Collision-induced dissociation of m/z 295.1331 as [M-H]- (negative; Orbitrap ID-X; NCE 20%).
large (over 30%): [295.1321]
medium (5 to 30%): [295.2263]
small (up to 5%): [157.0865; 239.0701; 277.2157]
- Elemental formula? C19H20O3
- Is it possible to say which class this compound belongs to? Benzofurans / Dibenzofurans
- Inferred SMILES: CC(C)=CCc1c(O)cc2oc3cc(C)cc(O)c3c2c1C
